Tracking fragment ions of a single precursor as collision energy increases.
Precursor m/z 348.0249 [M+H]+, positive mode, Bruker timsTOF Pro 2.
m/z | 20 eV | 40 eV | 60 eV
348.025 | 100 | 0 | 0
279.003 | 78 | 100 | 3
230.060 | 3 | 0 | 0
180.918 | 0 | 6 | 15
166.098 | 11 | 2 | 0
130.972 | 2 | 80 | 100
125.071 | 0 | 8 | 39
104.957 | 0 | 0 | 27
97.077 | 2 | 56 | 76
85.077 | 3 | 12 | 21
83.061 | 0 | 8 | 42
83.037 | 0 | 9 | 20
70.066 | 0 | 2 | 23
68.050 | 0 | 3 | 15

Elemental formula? C12H14ClN3O3S2. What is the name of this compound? 1-[(5-chlorothiophen-2-yl)sulfonyl]-4-[(1,2-oxazol-3-yl)methyl]piperazine. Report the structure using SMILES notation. O=S(=O)(c1ccc(Cl)s1)N1CCN(Cc2ccon2)CC1.
